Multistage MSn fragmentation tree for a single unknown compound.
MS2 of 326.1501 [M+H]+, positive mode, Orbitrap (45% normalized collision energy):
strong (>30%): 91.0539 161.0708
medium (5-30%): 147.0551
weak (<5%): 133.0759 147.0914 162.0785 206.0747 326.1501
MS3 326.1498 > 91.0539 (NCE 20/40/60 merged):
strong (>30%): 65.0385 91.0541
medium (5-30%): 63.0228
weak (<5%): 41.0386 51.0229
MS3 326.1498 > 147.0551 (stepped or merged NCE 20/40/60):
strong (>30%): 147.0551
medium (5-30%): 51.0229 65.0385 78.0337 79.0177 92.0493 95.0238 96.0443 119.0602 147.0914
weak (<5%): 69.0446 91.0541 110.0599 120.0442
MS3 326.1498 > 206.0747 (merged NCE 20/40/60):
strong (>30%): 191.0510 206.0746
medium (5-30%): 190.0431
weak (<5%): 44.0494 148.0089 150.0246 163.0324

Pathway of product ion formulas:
C18H20N3O3+ -(C11H13N3O3)-> C7H7+
C18H20N3O3+ -(C10H13NO2)-> C8H7N2O+
1. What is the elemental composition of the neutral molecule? C18H19N3O3
2. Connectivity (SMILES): Cn1nccc1-c1ccc(CNC(=O)COCc2ccccc2)o1
